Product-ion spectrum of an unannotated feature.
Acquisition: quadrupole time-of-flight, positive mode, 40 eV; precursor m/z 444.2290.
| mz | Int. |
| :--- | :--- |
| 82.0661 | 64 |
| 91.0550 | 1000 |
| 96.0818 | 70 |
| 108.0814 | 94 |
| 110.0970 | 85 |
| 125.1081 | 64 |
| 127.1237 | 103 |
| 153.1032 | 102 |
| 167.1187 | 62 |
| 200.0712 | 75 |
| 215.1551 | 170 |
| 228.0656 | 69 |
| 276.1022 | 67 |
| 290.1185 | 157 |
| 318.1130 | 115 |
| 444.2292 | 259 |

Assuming [M+H]+, what neutral mass results? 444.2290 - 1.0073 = 443.2217 Da.
Within 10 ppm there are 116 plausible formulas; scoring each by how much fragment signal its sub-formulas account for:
C20H29N9OS +0.3 ppm, 92%
C18H31FN7O3P +1.6 ppm, 95%
C27H29N3O3 +1.9 ppm, 100%
C17H27F2N9O3 +2.8 ppm, 92%
C19H33N5O5S +3.3 ppm, 100%
Parsimony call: C27H29N3O3 (+1.9 ppm, RDBE 15) beats C19H33N5O5S, which covers the fragments equally but needs more heteroatom kinds.
Assigned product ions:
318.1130 C20H16NO3+, loss of C7H14N2
215.1551 C14H19N2+, loss of C13H11NO3
153.1032 C8H13N2O+, loss of C19H17NO2
127.1237 C7H15N2+, loss of C20H15NO3
91.0550 C7H7+, loss of C20H23N3O3; benzyl/tropylium
Assign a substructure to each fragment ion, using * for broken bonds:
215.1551 *N1CCC2(CCN(Cc3ccccc3)C2)C1
153.1032 *C(=O)N1CCC2(CCN(*)C2)C1
127.1237 *N1CCC2(CCN(*)C2)C1
91.0550 *Cc1ccccc1
The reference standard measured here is 1-{7-benzyl-2,7-diazaspiro[4.4]nonan-2-yl}-2-[4-(pyridin-2-yloxy)phenoxy]ethan-1-one, C27H29N3O3, O=C(COc1ccc(Oc2ccccn2)cc1)N1CCC2(CCN(Cc3ccccc3)C2)C1.
